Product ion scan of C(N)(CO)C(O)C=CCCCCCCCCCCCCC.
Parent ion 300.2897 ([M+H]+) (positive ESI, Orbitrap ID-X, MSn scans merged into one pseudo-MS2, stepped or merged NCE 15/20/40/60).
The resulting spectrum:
282.2792, 1000 C18H36NO+ | 264.2685, 164 C18H34N+ | 252.2686, 97 C17H34N+ | 95.0854, 46 C7H11+ | 83.0855, 60 C6H11+ | 81.0698, 57 C6H9+ | 79.0542, 43 C6H7+ | 69.0698, 89 C5H9+ | 67.0541, 79 C5H7+ | 57.0698, 59 C4H9+ | 56.0494, 121 C3H6N+ | 55.0542, 197 C4H7+
